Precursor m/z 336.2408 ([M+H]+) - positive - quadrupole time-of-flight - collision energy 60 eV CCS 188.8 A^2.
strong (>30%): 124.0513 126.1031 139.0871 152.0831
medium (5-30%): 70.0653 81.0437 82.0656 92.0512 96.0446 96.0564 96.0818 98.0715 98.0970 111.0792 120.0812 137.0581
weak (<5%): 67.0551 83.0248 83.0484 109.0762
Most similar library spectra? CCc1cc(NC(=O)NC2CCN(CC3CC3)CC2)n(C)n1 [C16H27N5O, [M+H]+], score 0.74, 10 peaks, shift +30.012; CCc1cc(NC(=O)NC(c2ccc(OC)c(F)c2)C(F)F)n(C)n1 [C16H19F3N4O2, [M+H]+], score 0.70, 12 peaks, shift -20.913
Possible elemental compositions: C17H29N5O2 (+4.2 ppm), C17H37NOS2 (+5.6 ppm), C12H27F2N9 (-6.6 ppm); 10 CHNOPSFCl formulas within 10 ppm
Elemental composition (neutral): C17H29N5O2
Deduce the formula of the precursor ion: C17H30N5O2+
Which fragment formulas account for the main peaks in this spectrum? 152.0831 C7H10N3O+; 139.0871 C7H11N2O+; 124.0513 C5H6N3O+
Functional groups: tertiary amine, urea, piperidine, pyrazole
Name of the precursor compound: 3-(3-ethyl-1-methyl-1H-pyrazol-5-yl)-1-{1-[(oxolan-3-yl)methyl]piperidin-4-yl}urea
Assigned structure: N(C(=O)Nc1cc(CC)nn1C)C1CCN(CC2CCOC2)CC1
